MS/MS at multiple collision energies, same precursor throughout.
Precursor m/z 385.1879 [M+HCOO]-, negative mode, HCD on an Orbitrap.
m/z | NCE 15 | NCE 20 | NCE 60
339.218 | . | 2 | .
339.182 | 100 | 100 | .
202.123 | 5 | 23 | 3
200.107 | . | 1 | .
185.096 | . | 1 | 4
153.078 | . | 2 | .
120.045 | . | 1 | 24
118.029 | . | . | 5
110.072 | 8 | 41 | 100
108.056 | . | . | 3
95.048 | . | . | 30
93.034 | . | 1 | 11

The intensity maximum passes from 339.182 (C19H23N4O2-) at low energy to 110.072 (C5H8N3-) at high energy.
FORMULA: C19H24N4O2
NAME: 1-{3,4-dihydrospiro[1-benzopyran-2,1'-cyclopentan]-4-yl}-3-(1,3-dimethyl-1H-pyrazol-5-yl)urea
SMILES: Cc1cc(NC(=O)NC2CC3(CCCC3)Oc3ccccc32)n(C)n1
